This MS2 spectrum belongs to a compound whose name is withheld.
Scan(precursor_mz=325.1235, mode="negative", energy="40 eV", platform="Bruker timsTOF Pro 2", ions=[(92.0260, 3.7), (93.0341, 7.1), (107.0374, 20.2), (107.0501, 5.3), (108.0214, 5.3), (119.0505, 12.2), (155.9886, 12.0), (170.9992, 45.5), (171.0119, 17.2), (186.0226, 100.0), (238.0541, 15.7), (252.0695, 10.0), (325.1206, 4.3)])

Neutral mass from [M-H]-: 325.1235 + 1.0073 = 326.1308 Da.
The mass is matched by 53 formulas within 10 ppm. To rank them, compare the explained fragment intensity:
C15H22N2O4S +2.3 ppm, 100%
C13H16F2N6O2 +1.5 ppm, 95%
C10H23ClN6O2S +4.9 ppm, 94%
C13H24F2N2OS2 +3.0 ppm, 93%
C14H20FN4O2P 0.0 ppm, 90%
m/z 155.9886: C6H4O3S- (C15H22N2O4S); unassigned (C13H16F2N6O2).
Formula C15H22N2O4S matches the most product ion signal (+2.3 ppm, 6 rings plus double bonds).
Main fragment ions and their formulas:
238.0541 C11H12NO3S-, loss of C4H9NO
186.0226 C7H8NO3S-, loss of C8H13NO
171.0119 C7H7O3S-, loss of C8H14N2O
170.9992 C6H5NO3S-, loss of C9H16NO
107.0374 C6H5NO-, loss of C9H16NO3S
Substructure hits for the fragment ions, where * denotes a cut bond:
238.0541 *Oc1ccc(S(=O)(=O)NC2(*)CCCC2)cc1
186.0226 *NS(=O)(=O)c1ccc(OC)cc1
171.0119 *S(=O)(=O)c1ccc(OC)cc1
170.9992 *NS(=O)(=O)c1ccc(O*)cc1
Structure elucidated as O=S(=O)(NC1(C(=O)NCC)CCCC1)c1ccc(OC)cc1; its formula is C15H22N2O4S.
